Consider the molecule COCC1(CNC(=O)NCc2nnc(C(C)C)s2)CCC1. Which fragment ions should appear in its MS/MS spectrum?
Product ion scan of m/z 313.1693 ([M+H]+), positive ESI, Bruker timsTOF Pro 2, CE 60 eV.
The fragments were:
MZ: 129.049; 77.040; 79.055; 114.026; 87.002; 81.071; 85.012; 97.011
relative abundance: 100; 18; 15; 10; 10; 7; 5; 4
